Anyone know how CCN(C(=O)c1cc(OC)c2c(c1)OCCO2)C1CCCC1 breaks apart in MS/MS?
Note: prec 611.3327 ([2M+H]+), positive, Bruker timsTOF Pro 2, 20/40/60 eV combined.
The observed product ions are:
high: 193.050 [C10H9O4+], 306.171 [C17H24NO4+] | mid: 167.071 [C9H11O3+], 238.108 [C12H16NO4+]
